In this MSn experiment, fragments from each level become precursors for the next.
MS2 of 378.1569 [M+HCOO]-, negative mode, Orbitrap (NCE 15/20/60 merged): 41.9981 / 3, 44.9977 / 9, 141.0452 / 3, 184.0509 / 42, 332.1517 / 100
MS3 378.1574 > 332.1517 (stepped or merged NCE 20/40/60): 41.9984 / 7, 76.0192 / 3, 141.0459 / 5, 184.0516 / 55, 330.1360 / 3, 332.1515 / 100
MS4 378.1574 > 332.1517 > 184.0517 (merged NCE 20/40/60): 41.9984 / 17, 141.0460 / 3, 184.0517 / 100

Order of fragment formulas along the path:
C20H20N5O3- -(CH2O2)-> C19H18N5O- -(C9H12N2)-> C10H6N3O-
Neutral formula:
C19H19N5O
Elucidated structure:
O=C(Nc1cccc(-c2ccn[nH]2)c1)c1ccc(N2CCCC2)nc1
